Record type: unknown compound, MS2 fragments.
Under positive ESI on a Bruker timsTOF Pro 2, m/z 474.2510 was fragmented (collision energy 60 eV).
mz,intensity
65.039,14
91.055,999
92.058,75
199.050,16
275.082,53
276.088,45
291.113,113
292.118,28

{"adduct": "[M+H]+", "formula": "C27H31N5O3", "name": "2-{4-[1-benzyl-3-(2-methoxyphenyl)-1H-pyrazole-4-carbonyl]piperazin-1-yl}-N-cyclopropylacetamide", "smiles": "COc1ccccc1-c1nn(Cc2ccccc2)cc1C(=O)N1CCN(CC(=O)NC2CC2)CC1"}
